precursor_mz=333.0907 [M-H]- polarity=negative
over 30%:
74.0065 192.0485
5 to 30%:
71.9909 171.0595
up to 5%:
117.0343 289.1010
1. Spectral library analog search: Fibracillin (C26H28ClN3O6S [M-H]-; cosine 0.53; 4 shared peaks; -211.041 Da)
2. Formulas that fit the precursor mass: C9H12F6N6O (+0.9 ppm), C10H21Cl2FN4O3 (+1.5 ppm), C16H18N2O4S (-2.2 ppm), C15H21F2O2PS (+3.5 ppm), C15H16FN4O2P (-4.5 ppm); 45 CHNOPSFCl formulas within 5 ppm
3. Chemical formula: C16H18N2O4S
4. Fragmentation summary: 289.1010 C15H17N2O2S-, 192.0485 C10H10NOS-, 171.0595 C7H11N2OS-, 74.0065 C2H4NS-, 71.9909 C2H2NS-
5. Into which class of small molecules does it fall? Organic acids and derivatives > Carboxylic acids and derivatives > Amino acids, peptides, and analogues
6. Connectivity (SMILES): CC1(C)SC2C(NC(=O)Cc3ccccc3)C(=O)N2C1C(=O)O
7. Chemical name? penicillin g
8. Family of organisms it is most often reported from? Trichocomaceae
9. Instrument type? Orbitrap ID-X
10. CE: NCE 15/20/60 merged
